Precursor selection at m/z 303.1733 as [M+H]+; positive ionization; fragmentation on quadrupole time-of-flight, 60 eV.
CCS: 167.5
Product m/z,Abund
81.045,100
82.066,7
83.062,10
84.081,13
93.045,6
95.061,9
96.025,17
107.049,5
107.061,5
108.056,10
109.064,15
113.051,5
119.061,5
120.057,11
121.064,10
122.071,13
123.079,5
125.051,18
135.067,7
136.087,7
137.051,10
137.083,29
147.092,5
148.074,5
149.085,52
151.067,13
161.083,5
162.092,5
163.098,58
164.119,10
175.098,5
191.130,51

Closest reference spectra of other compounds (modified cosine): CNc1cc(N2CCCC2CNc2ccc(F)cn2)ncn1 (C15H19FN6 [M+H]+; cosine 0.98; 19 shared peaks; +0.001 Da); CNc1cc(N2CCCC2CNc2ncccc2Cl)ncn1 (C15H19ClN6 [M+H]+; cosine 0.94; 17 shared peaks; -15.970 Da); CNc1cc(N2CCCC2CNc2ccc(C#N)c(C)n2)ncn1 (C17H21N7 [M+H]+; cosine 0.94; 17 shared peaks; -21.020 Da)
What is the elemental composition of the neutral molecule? C15H19FN6
Unsaturation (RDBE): 9
Please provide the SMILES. CNc1cc(N2CCCC2CNc2ncccc2F)ncn1
What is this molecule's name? 6-(2-{[(3-fluoropyridin-2-yl)amino]methyl}pyrrolidin-1-yl)-N-methylpyrimidin-4-amine
